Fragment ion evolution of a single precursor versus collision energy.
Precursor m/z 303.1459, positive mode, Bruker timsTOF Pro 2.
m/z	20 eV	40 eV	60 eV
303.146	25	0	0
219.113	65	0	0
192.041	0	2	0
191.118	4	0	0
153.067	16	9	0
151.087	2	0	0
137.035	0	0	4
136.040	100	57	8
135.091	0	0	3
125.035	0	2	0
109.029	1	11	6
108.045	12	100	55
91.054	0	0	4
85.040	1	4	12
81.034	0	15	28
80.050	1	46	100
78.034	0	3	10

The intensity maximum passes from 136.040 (C7H6NO2+) at low energy to 80.050 (C5H6N+) at high energy.
1. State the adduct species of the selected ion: [M+H]+
2. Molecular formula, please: C15H18N4O3
3. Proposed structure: O=C(NC1CCCC1Oc1cn[nH]c1)c1ocnc1C1CC1
